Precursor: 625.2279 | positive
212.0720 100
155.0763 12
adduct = [2M+H]+
formula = C17H16N2O4
fragments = 212.0720 C13H10NO2+
smiles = O=C(NC1(C(=O)O)CC1)c1cccc(OCc2cccnc2)c1
instrument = Bruker timsTOF Pro 2
collision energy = 60 eV
ccs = 290.8
